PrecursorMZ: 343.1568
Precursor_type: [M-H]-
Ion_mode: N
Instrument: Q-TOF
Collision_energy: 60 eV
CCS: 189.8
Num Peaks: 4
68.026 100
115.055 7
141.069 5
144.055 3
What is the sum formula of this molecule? C21H20N4O
Precursor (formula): C21H19N4O-
Major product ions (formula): 141.069 C11H9-; 115.055 C9H7-; 68.026 C2H2N3-
Proposed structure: O=C(NCC1CC12CCc1ccccc12)c1cccc(-n2cncn2)c1
